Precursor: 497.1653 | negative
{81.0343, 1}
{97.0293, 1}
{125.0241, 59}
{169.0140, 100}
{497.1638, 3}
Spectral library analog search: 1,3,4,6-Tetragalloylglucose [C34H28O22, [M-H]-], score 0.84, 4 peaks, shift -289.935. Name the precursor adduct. [M-H]-. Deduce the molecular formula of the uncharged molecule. C23H30O12. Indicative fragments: 169.0140 = gallate. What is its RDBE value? 9. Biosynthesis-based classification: Shikimates and Phenylpropanoids / Phenolic acids (C6-C1) / Gallotannins. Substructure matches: carboxylic acid; ester; phenol; alcohol; glycoside; benzene ring. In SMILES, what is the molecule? C1(O)C(COC(=O)C2=CCC(C(C)(C)O)CC2)OC(Oc2c(O)cc(C(=O)O)cc2O)C(O)C1O. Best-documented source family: Myrtaceae. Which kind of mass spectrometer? Orbitrap ID-X. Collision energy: NCE 20/30/60 merged.
